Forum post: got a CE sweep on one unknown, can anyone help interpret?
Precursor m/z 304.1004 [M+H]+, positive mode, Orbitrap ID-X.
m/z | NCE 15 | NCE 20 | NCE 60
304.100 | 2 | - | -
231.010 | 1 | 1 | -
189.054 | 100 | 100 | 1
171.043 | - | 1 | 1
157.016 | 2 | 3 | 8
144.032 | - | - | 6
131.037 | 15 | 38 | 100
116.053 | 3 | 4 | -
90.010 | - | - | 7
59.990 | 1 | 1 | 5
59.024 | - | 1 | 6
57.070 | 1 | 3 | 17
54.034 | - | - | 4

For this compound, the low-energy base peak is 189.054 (C6H10ClN4O+) and the high-energy base peak is 131.037 (C5H8ClN2+).
Annotate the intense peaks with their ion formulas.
189.054 C6H10ClN4O+, 131.037 C5H8ClN2+, 57.070 C4H9+
From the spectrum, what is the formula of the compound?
C11H18ClN5OS
In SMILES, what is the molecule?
CCCCNC(=S)NNC(=O)c1c(Cl)c(C)nn1C
